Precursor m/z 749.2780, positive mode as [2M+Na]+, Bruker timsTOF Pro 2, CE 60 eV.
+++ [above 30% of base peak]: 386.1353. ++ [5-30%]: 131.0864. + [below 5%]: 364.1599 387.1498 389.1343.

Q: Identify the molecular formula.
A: C20H20F3NO2
Q: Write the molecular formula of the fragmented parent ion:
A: C40H40F6N2NaO4+
Q: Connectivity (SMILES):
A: O=C(NC(c1ccccc1)C1CC1)c1ccc(COCC(F)(F)F)cc1
